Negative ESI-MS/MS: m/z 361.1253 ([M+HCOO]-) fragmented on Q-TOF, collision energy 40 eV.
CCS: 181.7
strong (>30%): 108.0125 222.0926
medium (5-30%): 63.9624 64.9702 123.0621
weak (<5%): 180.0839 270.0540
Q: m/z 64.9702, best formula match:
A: HO2S-
Q: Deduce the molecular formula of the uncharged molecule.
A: C14H21FN2O3S
Q: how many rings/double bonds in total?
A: 5
Q: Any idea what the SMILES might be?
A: O=S(=O)(CCC(=O)NCCc1ccc(F)c(C)c1)N(C)C
